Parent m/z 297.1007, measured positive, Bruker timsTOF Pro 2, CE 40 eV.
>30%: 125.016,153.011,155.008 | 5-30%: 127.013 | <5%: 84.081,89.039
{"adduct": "[M+H]+", "formula": "C14H17ClN2O3", "fragments": "153.011 C8H6ClO+; 125.016 C7H6Cl+; 89.039 C7H5+", "smiles": "Cc1ccc(C(=O)N2CCCC(O)(C(N)=O)C2)cc1Cl"}
